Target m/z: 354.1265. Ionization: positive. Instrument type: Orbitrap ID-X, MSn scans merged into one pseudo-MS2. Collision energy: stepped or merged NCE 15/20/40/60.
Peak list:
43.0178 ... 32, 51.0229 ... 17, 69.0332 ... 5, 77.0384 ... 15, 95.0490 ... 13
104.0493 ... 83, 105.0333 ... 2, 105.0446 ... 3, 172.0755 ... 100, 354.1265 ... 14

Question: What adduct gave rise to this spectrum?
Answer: [M+H]+
Question: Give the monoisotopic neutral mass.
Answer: 353.1198
Question: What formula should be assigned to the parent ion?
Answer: C19H20N3O2S+
Question: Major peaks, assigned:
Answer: 172.0755 C11H10NO+, 105.0446 C6H5N2+, 77.0384 C6H5+
Question: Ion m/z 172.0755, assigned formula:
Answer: C11H10NO+
Question: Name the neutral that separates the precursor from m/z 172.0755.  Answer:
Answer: C8H10N2OS
Question: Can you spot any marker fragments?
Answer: 77.0384 = phenyl
Question: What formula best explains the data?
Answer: C19H19N3O2S
Question: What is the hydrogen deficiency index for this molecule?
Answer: 12
Question: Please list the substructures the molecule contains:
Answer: thioether; benzene ring; pyrimidine
Question: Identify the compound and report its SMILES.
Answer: Cc1oc(-c2ccccc2)nc1CSc1nc(=O)c2c([nH]1)CCCC2
